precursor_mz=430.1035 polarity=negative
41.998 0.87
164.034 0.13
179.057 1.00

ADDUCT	[M+Cl]-
FORMULA	C18H17N7O4
FRAGMENTS	179.057 C7H7N4O2-, 41.998 CNO-
DIAGNOSTIC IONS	41.998 = cyanate
SMILES	Cn1ccnc1C1(CNC(=O)c2ccc(-n3cc[nH]c3=O)cc2)NC(=O)NC1=O
INSTRUMENT	Orbitrap ID-X
COLLISION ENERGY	NCE 60
